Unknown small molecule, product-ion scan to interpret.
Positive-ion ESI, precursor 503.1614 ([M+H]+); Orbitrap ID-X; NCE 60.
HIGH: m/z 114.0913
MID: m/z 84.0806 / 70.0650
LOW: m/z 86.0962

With [M+H]+ as the ion type, we get M = 503.1614 - 1.0073 = 502.1541.
Taking C25H28Cl2N4O3 from the 224 candidates at 5 ppm (+0.6 ppm error, RDBE 13).
Formulas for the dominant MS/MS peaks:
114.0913 C6H12NO+, loss of C19H17Cl2N3O2
84.0806 C5H10N+, loss of C20H19Cl2N3O3
70.0650 C4H8N+, loss of C21H21Cl2N3O3
These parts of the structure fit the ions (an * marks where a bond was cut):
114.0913 *CCN1CCOCC1
70.0650 *NC(*)CCC
Hence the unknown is CCCC(NC(=O)C(C#N)=Cc1nc(Cl)ccc1Cl)c1ccc(OCCN2CCOCC2)cc1, corresponding to C25H28Cl2N4O3.
Note: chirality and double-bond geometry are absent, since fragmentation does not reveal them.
